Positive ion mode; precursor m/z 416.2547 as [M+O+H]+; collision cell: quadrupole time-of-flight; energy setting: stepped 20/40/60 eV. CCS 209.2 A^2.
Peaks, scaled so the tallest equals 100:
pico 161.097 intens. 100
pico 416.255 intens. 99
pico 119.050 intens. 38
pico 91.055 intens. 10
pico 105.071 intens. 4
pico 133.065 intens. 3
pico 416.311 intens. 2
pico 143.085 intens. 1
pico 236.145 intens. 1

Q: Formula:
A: C23H33N3O3
Q: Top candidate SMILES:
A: CC1(C)Cc2cccc(CN3CCC(C(=O)N4CCC(C(N)=O)CC4)CC3)c2O1
